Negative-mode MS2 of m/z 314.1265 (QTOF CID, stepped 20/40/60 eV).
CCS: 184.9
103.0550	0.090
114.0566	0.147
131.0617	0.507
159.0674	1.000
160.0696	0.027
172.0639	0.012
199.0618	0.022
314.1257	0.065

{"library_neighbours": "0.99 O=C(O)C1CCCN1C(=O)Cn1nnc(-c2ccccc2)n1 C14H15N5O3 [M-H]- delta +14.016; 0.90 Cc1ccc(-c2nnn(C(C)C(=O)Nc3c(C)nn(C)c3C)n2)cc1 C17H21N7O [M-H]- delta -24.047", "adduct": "[M-H]-", "formula": "C15H17N5O3", "fragments": "159.0674 C8H7N4-, 114.0566 C5H8NO2-", "groups": "carboxylic acid, amide, benzene ring, pyrrolidine", "smiles": "Cc1ccc(-c2nnn(CC(=O)N3CCCC3C(=O)O)n2)cc1"}
